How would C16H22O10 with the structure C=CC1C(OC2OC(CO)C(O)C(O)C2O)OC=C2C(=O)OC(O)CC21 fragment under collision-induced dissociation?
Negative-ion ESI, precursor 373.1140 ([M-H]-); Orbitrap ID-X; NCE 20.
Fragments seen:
Ion m/z    abundance  ion
================================
193.0496   100        C10H9O4-
373.1130   55         C16H21O10-
149.0600   50         C9H9O2-
97.0288    42         C5H5O2-
89.0238    37         C3H5O3-
59.0132    21         C2H3O2-
101.0238   20         C4H5O3-
69.0339    18         C4H5O-
119.0342   18         C4H7O4-
167.0704   16         C9H11O3-
71.0132    14         C3H3O2-
123.0444   12         C7H7O2-
179.0552   11         C6H11O6-
113.0238   10         C5H5O3-
43.0184    8          C2H3O-
93.0339    8          C6H5O-
143.0341   6          C6H7O4-
161.0446   4          C6H9O5-
41.0028    3          C2HO-
105.0340   3          C7H5O-
